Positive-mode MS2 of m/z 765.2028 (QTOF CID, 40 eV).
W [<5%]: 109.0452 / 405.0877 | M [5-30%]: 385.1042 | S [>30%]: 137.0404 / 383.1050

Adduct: [2M+H]+
Neutral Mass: 382.0974
Formula: C15H18F4N2O3S
Groups: amide; sulfonamide; benzene ring; pyrrolidine; trifluoromethyl; aryl fluoride
Smiles: Cc1c(F)cccc1C(=O)N1CC(C(F)(F)F)C(S(=O)(=O)N(C)C)C1
